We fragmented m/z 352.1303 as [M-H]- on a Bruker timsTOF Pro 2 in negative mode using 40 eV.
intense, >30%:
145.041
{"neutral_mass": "353.1376", "formula": "C19H19N3O4", "fragments": "145.041 C8H5N2O-", "smiles": "COc1ccc(OC)c(NC(=O)CCn2ncc(=O)c3ccccc32)c1"}
